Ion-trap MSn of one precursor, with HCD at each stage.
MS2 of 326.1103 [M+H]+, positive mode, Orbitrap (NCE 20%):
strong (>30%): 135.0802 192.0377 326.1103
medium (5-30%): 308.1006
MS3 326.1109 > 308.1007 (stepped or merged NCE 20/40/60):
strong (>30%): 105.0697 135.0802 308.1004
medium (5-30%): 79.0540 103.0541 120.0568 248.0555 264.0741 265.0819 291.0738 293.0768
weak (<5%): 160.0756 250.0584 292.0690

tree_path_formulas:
C15H15F3N3O2+ -(H2O)-> C15H13F3N3O+
- So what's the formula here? C15H14F3N3O2
- Structural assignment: C(CNC(=O)c1nccc(C(F)(F)F)n1)c1cccc(OC)c1
